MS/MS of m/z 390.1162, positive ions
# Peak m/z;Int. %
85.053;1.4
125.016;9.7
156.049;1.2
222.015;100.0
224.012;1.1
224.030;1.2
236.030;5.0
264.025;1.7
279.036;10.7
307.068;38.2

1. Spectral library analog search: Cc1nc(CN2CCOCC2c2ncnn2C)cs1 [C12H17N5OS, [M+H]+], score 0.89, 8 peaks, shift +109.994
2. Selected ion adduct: [M+H]+
3. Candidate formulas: C18H20ClN5OS (+3.1 ppm), C11H21ClFN5O7 (-6.2 ppm), C21H18F3NOS (+7.2 ppm), C13H22F3N3O3S2 (+8.9 ppm); 142 CHNOPSFCl formulas within 10 ppm
4. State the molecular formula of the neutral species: C18H20ClN5OS
5. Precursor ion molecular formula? C18H21ClN5OS+
6. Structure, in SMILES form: Cn1ncnc1C1COCCN1Cc1csc(Cc2ccc(Cl)cc2)n1
7. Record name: 4-({2-[(4-chlorophenyl)methyl]-1,3-thiazol-4-yl}methyl)-3-(1-methyl-1H-1,2,4-triazol-5-yl)morpholine
8. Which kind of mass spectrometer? Bruker timsTOF Pro 2
9. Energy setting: 40 eV
10. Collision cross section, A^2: 184.2
